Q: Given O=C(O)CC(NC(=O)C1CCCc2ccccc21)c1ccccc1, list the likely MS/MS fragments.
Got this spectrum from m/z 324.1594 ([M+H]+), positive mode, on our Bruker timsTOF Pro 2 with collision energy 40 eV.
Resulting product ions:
strong (>30%): 131.0861 [C10H11+]
medium (5-30%): 107.0497 106.0658 [C7H8N+] 91.0549 [C7H7+] 131.0496 [C9H7O+] 79.0549 [C6H7+]
weak (<5%): 176.1078 [C11H14NO+] 103.0549 [C8H7+] 129.0704 [C10H9+]
Collision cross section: 267.2
